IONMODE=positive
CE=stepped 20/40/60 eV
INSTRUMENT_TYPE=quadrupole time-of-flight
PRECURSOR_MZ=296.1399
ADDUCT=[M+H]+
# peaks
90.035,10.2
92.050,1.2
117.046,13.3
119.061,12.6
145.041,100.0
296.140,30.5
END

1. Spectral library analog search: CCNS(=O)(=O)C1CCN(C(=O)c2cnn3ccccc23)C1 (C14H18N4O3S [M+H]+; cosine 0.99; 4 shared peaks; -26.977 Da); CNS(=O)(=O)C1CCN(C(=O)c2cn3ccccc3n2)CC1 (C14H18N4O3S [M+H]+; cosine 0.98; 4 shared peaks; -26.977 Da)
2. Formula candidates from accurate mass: C17H17N3O2 (+1.9 ppm), C9H18F5N3O2 (+2.4 ppm), C12H18ClN7 (+4.8 ppm), C10H22N3O5P (+9.9 ppm); 23 CHNOPSFCl formulas within 10 ppm
3. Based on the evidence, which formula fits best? C17H17N3O2
4. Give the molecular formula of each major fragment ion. 145.041 C8H5N2O+; 119.061 C7H7N2+; 117.046 C7H5N2+
5. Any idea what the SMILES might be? COc1c(C)ccc(NC(=O)c2cnn3ccccc23)c1C
